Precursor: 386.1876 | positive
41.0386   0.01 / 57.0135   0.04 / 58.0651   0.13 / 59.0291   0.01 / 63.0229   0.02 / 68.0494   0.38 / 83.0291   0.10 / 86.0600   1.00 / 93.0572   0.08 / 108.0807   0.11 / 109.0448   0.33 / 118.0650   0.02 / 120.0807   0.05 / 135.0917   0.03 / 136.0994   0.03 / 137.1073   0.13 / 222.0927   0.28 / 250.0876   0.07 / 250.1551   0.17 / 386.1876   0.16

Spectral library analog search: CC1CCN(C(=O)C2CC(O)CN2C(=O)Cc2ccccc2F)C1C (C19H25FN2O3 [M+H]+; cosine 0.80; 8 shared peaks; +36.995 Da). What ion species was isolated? [M+H]+. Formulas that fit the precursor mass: C21H24FN3O3 (+0.4 ppm), C14H24FN9OS (-1.4 ppm), C17H33Cl2NO4 (+4.3 ppm); 38 CHNOPSFCl formulas within 5 ppm. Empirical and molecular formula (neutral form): C21H24FN3O3. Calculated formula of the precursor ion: C21H25FN3O3+. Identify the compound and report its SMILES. CCc1cnccc1CNC(=O)C1CC(O)CN1C(=O)Cc1ccccc1F. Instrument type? Orbitrap ID-X, MSn scans merged into one pseudo-MS2. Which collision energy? NCE 20/30/40/60 merged.
